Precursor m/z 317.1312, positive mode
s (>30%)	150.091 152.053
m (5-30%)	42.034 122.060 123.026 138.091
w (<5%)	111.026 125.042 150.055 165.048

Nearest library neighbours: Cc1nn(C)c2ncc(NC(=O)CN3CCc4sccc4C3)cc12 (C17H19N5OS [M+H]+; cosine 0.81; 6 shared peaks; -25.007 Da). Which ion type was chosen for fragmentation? [M+H]+. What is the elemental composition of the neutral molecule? C17H20N2O2S. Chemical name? N-(4-ethoxyphenyl)-2-{4H,5H,6H,7H-thieno[3,2-c]pyridin-5-yl}acetamide. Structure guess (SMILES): CCOc1ccc(NC(=O)CN2CCc3sccc3C2)cc1. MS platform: Orbitrap ID-X. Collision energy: NCE 60%.
